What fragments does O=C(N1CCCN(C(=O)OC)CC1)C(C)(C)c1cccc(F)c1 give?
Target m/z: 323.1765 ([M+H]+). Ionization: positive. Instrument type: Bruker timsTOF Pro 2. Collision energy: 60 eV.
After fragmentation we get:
83.0292 (57), 97.0446 (29, C6H6F+), 99.0552 (23, C4H7N2O+), 109.0450 (999, C7H6F+), 137.0764 (87, C9H10F+)
